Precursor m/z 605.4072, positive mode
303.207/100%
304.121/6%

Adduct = [2M+H]+
Formula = C18H26N2O2
Rdbe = 7
Instrument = Bruker timsTOF Pro 2
Collision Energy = 20 eV
Ccs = 256.2
